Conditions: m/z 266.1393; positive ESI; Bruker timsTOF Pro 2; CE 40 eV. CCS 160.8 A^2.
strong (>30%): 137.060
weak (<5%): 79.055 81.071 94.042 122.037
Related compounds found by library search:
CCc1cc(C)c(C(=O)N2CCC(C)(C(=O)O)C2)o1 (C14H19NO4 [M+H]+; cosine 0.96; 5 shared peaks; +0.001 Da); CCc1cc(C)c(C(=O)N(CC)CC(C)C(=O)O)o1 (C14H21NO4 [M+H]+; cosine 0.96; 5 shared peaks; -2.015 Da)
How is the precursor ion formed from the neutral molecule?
[M+H]+
Monoisotopic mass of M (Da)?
265.1314
Candidate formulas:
C14H19NO4 (+2.3 ppm), C15H15N5 (-2.7 ppm), C12H21F2NOS (+3.1 ppm), C12H16FN5O (-7.0 ppm); 13 CHNOPSFCl formulas within 10 ppm
What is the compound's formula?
C14H19NO4
Annotate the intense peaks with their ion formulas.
137.060 C8H9O2+, 122.037 C7H6O2+, 79.055 C6H7+
Which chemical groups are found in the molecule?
carboxylic acid, amide, piperidine, furan
Write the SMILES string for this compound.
CCc1cc(C)c(C(=O)N2CCC(C(=O)O)CC2)o1
